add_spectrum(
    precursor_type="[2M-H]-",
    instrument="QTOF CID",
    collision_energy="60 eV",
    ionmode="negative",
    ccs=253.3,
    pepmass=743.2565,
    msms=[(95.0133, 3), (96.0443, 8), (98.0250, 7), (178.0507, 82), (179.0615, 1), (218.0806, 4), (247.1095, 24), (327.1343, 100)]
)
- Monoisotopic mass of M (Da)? 372.1321
- Molecular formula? C19H20N2O6
- Calculated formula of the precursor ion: C38H39N4O12-
- Formula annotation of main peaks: 327.1343 C18H19N2O4-, 247.1095 C13H15N2O3-, 178.0507 C9H8NO3-
- Write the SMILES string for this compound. COc1ccc(CN2CC(C(=O)NCc3ccc(C(=O)O)o3)CC2=O)cc1
